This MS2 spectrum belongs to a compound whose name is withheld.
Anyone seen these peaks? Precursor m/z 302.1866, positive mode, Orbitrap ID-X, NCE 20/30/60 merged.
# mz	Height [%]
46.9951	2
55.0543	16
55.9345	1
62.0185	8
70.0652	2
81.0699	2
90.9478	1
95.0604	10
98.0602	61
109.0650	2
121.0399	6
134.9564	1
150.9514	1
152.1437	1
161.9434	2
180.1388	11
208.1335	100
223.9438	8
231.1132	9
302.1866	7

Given [M+H]+, one obtains M = 302.1866 - 1.0073 = 301.1793 Da.
Exam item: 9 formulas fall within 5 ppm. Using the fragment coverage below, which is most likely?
C8H25FN7O2P +0.6 ppm, 56%
C17H23N3O2 +1.0 ppm, 90%
C10H23N9S -1.3 ppm, 17%
C14H24FN3O3 -2.8 ppm, 84%
C15H28NO3P -4.5 ppm, 80%
The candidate C17H23N3O2 wins on explained fragment intensity; error +1.0 ppm, RDBE 8.
Interpreting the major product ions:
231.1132 C13H15N2O2+, loss of pyrrolidine (C4H9N)
208.1335 C12H18NO2+, loss of C5H6N2
180.1388 C11H18NO+, loss of C6H6N2O
121.0399 C6H5N2O+, loss of C11H19NO
98.0602 C5H8NO+, loss of C12H16N2O
95.0604 C5H7N2+, loss of C12H17NO2
55.0543 C4H7+, loss of C13H17N3O2
Assigned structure O=C(Nc1ccncc1)C1CCCCC1C(=O)N1CCCC1; molecular formula C17H23N3O2.
